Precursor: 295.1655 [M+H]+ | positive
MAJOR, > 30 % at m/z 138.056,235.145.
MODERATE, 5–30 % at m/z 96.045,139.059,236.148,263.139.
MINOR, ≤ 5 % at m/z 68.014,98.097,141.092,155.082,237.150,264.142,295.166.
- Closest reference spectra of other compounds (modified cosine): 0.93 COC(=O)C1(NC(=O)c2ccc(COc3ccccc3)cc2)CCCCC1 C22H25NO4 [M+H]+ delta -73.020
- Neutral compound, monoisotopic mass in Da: 294.1580
- Elemental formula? C15H22N2O4
- State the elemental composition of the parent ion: C15H23N2O4+
- Major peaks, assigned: 263.139 C14H19N2O3+; 235.145 C13H19N2O2+; 138.056 C7H8NO2+; 98.097 C6H12N+; 96.045 C5H6NO+
- Hydrogen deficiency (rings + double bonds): 6
- Deduced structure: CCc1noc(C)c1C(=O)NC1(C(=O)OC)CCCCC1
- What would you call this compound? methyl 1-(3-ethyl-5-methyl-1,2-oxazole-4-amido)cyclohexane-1-carboxylate
- Which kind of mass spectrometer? Bruker timsTOF Pro 2
- Which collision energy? 20 eV
- CCS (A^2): 166.2
